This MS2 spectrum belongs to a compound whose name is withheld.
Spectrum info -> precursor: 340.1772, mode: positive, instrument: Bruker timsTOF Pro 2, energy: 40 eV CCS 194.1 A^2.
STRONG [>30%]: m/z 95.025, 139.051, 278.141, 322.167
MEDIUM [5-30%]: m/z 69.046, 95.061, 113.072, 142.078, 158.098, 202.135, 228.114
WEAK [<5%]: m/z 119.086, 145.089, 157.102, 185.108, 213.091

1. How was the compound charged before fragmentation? [M+H]+
2. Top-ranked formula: C18H21N5O2
3. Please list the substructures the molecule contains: amide; alcohol; benzene ring; pyrazole
4. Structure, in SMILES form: Cc1cc(C)c(-c2cc(NC(=O)c3cnn(CCO)c3)[nH]n2)cc1C
